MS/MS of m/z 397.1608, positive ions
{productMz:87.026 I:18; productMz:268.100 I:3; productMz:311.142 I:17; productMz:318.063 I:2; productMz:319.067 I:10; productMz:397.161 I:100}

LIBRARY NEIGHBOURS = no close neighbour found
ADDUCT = [M+H]+
CANDIDATE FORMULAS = C19H28N2O3S2 (-1.5 ppm), C19H25F5OS (-2.8 ppm), C10H27F2N6O4PS (+3.8 ppm), C13H24F4N2O7 (+3.9 ppm); 64 CHNOPSFCl formulas within 5 ppm
FORMULA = C19H28N2O3S2
NAME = 3-(4-methanesulfonylphenyl)-1-[4-(thiolan-3-yl)-1,4-diazepan-1-yl]propan-1-one
SMILES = CS(=O)(=O)c1ccc(CCC(=O)N2CCCN(C3CCSC3)CC2)cc1
INSTRUMENT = Orbitrap ID-X
COLLISION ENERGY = NCE 20
